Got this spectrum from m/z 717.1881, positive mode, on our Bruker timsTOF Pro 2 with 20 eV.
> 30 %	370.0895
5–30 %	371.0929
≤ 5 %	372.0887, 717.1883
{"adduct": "[2M+Na]+", "formula": "C18H18FNO3S"}
